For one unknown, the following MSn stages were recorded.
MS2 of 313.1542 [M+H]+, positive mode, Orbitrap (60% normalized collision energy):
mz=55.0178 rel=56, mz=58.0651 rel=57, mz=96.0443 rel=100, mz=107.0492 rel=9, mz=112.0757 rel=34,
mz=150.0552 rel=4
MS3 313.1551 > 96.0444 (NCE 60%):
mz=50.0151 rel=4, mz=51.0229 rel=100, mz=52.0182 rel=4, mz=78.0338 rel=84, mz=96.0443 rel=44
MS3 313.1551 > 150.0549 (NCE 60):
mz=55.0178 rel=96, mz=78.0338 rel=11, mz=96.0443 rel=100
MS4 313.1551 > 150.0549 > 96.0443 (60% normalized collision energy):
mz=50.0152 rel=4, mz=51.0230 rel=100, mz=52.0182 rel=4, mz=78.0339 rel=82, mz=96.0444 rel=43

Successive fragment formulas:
C18H21N2O3+ -(C13H15NO2)-> C5H6NO+
C18H21N2O3+ -(C10H13NO)-> C8H8NO2+ -(C3H2O)-> C5H6NO+
Formula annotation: C18H20N2O3. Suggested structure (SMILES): CC1CN(C(=O)CCn2ccccc2=O)Cc2ccccc2O1.
